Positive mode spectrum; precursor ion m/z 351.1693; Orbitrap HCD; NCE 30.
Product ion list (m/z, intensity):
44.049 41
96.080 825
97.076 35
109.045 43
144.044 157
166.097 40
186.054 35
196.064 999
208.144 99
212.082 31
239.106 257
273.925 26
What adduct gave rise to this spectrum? [M+H]+
Write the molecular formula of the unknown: C16H23ClN6O
What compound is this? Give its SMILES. CC(C)c1noc(CN2CCC(N(C)c3ncc(Cl)cn3)CC2)n1
